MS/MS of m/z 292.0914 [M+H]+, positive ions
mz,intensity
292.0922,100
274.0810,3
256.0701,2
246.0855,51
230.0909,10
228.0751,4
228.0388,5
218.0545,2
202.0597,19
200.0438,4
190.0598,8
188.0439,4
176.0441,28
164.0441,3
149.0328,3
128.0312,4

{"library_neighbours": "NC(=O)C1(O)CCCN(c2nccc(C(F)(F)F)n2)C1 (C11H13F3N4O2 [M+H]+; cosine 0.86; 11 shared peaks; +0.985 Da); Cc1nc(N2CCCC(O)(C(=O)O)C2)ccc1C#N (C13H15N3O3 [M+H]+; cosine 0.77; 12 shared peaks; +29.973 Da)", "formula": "C11H12F3N3O3", "fragments": "246.0855 C10H11F3N3O+; 202.0597 C8H7F3N3+; 176.0441 C6H5F3N3+", "rdbe": "6", "smiles": "O=C(O)C1(O)CCCN(c2ccc(C(F)(F)F)nn2)C1", "instrument": "Bruker timsTOF Pro 2", "collision_energy": "stepped 20/40/60 eV", "ccs": "157.5"}
